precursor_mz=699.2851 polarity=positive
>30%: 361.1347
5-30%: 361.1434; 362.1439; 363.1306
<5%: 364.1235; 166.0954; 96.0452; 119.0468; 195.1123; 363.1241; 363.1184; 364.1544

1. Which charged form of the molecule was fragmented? [2M+Na]+
2. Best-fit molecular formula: C17H23FN2O2S
3. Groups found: amide, alcohol, tertiary amine, thioether, benzene ring, aryl fluoride
4. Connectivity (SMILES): CN(CC(=O)NC1CCSc2c(F)cccc21)C1CCCC1O
5. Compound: N-(8-fluoro-3,4-dihydro-2H-1-benzothiopyran-4-yl)-2-[(2-hydroxycyclopentyl)(methyl)amino]acetamide
6. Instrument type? Bruker timsTOF Pro 2
7. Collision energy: stepped 20/40/60 eV
8. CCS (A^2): 253.0
